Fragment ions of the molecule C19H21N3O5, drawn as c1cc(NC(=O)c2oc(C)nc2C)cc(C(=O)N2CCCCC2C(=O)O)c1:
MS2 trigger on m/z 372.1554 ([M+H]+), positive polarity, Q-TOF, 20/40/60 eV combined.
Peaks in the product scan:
m/z, RA, annotation
243.078, 100, C13H11N2O3+
124.040, 16, C6H6NO2+
96.046, 10, C5H6NO+
174.056, 10, C10H8NO2+
326.151, 8, C18H20N3O3+
146.061, 8, C9H8NO+
372.157, 6, C19H22N3O5+
215.082, 6, C12H11N2O2+
Ion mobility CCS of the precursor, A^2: 194.4
